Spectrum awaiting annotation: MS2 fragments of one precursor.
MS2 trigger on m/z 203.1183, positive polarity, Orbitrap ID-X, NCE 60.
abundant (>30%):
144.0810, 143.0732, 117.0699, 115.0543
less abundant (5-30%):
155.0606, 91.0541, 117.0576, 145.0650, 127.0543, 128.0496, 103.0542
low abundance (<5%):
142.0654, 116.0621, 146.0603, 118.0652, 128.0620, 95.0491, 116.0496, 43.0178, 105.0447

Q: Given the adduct [M+H]+, what is the neutral mass? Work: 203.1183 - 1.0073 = 202.1110 Da.
The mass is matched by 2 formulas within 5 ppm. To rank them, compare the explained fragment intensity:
C12H14N2O +2.0 ppm, 95%
C9H15FN2O2 -3.6 ppm, 1%
Annotation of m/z 144.0810 as C10H10N+ requires C12H14N2O; C9H15FN2O2 cannot supply it.
Formula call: C12H14N2O | +2.0 ppm | RDBE 7
Annotated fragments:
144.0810 C10H10N+, loss of C2H5NO
143.0732 C10H9N+, loss of C2H6NO
128.0496 C9H6N+, loss of C3H9NO
127.0543 C10H7+, loss of C2H8N2O
117.0576 C8H7N+, loss of C4H8NO
115.0543 C9H7+, loss of C3H8N2O
Substructure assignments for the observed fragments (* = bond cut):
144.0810 *CCc1c[nH]c2ccccc12
143.0732 *CCc1c[nH]c2ccccc12
128.0496 *Cc1c[nH]c2ccccc12
117.0576 *c1c[nH]c2ccccc12
Predicted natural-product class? Alkaloids; Tryptophan alkaloids
Hit: N-Acetyltryptamine, C12H14N2O, CC(=O)NCCc1c[nH]c2ccccc12
